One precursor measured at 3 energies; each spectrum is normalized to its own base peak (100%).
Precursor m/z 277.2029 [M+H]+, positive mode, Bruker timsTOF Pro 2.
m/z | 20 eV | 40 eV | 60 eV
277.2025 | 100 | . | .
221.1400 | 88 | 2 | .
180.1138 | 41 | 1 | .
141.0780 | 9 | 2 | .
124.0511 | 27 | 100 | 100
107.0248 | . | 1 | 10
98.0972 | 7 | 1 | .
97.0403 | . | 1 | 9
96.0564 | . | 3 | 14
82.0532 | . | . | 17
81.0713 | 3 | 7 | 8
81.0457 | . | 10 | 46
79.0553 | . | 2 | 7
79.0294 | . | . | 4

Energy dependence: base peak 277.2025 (C15H25N4O+) at low CE -> 124.0511 (C5H6N3O+) at high CE.
1. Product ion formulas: 221.1400 C11H17N4O+, 180.1138 C9H14N3O+, 124.0511 C5H6N3O+, 107.0248 C5H3N2O+, 96.0564 C4H6N3+, 82.0532 C4H6N2+, 81.0457 C4H5N2+
2. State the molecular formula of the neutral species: C15H24N4O
3. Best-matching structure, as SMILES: CCC(C)n1ncc(NC(=O)NC2CC=CCC2)c1C
